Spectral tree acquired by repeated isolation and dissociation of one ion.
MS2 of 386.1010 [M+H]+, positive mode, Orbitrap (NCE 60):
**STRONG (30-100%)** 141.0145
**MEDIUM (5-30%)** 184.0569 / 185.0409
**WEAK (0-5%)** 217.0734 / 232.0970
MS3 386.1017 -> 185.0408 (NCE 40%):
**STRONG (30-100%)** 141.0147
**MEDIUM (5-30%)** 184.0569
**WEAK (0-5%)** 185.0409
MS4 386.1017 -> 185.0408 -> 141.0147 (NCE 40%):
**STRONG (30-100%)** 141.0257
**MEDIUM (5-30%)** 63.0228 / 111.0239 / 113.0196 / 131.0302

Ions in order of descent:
C18H16F4NO4+ -(C9H9F2NO2)-> C9H7F2O2+ -(C2H4O)-> C7H3F2O+
Formula: C18H15F4NO4
Smiles: c1cc(C(=O)OCCOCCNC(=O)c2ccc(F)c(F)c2)cc(F)c1F
